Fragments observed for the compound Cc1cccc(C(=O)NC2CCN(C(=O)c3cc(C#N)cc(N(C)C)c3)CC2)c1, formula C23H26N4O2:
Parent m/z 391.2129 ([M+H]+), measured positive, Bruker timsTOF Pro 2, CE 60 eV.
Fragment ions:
above 30% of base peak: m/z 91.0550 [C7H7+]; 119.0500 [C8H7O+]
5-30%: m/z 118.0657 [C8H8N+]; 130.0535 [C8H6N2+]; 145.0765 [C9H9N2+]
below 5%: m/z 104.0501 [C7H6N+]
Collision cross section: 203.9
